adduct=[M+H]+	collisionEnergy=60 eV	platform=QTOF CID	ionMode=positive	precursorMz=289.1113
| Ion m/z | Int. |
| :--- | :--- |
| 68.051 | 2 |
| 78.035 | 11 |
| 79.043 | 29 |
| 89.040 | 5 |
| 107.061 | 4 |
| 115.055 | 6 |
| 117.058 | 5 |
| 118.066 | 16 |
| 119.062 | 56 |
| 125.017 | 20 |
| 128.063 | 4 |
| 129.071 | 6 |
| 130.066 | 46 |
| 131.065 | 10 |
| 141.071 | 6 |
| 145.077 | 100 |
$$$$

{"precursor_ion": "C16H18ClN2O+", "diagnostic_ions": "125.017 = chlorobenzyl", "formula": "C16H17ClN2O", "smiles": "OC1(Cc2cccc(Cl)c2)CCN(c2ccccn2)C1"}
